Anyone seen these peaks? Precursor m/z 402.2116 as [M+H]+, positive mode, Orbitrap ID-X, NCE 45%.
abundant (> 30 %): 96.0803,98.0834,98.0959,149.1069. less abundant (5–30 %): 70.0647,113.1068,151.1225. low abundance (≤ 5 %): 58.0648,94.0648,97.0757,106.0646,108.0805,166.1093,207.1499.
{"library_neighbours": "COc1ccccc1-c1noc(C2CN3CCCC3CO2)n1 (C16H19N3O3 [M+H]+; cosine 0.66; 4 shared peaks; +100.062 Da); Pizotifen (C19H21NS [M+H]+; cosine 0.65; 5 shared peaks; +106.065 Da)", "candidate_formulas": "C18H26F3N5O2 (+1.2 ppm), C16H37ClN3O2PS (+2.6 ppm), C17H31ClF3N3O2 (-3.4 ppm), C18H29F2N5OS (-4.4 ppm); 36 CHNOPSFCl formulas within 5 ppm", "formula": "C18H26F3N5O2", "fragments": "149.1069 C9H13N2+, 98.0959 C6H12N+, 98.0834 C5H10N2+, 96.0803 C6H10N+, 70.0647 C4H8N+", "smiles": "C1CN(C)CCN1CC#CCOC1CCN(Cc2nnc(C(F)(F)F)o2)CC1"}
